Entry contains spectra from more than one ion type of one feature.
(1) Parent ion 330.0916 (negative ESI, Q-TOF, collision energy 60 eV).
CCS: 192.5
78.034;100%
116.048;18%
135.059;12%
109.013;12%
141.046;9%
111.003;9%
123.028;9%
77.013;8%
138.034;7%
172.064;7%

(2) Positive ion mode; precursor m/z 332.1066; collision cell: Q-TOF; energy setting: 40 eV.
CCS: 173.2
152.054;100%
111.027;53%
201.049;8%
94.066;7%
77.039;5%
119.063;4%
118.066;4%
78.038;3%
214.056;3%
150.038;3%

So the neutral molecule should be 331.0989 from 330.0916 as [M-H]-; 331.0993 from 332.1066 as [M+H]+.
FORMULA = C16H17N3O3S
FRAGMENTS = from the [M-H]- precursor, 172.064 C10H8N2O-; 141.046 C9H5N2-; 123.028 C7H7S-; 109.013 C6H5S-; 78.034 C5H4N-
SMILES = Cc1nc2c(s1)C(N(C)C(=O)c1cccc(C(=O)O)n1)CCC2
NAME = 6-[methyl(2-methyl-4,5,6,7-tetrahydro-1,3-benzothiazol-7-yl)carbamoyl]pyridine-2-carboxylic acid
